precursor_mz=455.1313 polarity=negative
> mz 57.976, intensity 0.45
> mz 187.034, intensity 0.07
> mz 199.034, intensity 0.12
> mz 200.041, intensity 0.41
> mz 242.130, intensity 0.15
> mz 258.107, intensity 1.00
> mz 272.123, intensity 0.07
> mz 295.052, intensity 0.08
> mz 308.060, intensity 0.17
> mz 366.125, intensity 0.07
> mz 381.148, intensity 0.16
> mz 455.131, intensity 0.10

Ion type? [M-H]-
neutral_monoisotopic_mass: 456.1387
Possible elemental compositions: C23H25ClN4O2S (-0.2 ppm), C12H25Cl2F3N8O3 (+1.5 ppm), C18H29ClO11 (-2.8 ppm), C19H33ClO6S2 (-4.7 ppm); 159 CHNOPSFCl formulas within 5 ppm
Based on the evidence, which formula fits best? C23H25ClN4O2S
What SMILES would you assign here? COc1ccc(NC(=O)CSC2=NC3(CCN(C)CC3)N=C2c2ccccc2)cc1Cl
Instrument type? Orbitrap ID-X, MSn scans merged into one pseudo-MS2
Energy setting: merged NCE 20/30/40/60
